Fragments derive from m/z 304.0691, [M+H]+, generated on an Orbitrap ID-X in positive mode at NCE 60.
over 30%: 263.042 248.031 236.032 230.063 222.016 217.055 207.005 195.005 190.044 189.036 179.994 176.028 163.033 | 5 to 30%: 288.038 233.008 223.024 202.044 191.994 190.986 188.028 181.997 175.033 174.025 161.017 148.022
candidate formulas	C10H14N3O6P (-0.7 ppm), C13H13N5S2 (+1.9 ppm), C11H15FN3O2PS (+3.8 ppm), C12H18ClN3S2 (-4.1 ppm); 26 CHNOPSFCl formulas within 5 ppm
formula	C13H13N5S2
fragments	189.036 C9H7N3S+, 176.028 C8H6N3S+, 163.033 C8H7N2S+
smiles	CNc1nc(-c2cccc(-c3csc(NC)n3)n2)cs1
